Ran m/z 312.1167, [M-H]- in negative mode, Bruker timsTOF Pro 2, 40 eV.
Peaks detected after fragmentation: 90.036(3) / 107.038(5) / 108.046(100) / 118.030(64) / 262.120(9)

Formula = C14H17F2N3O3
Smiles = CC(C(=O)Nc1ccc(OC(F)F)cc1)N1CCNC(=O)C1
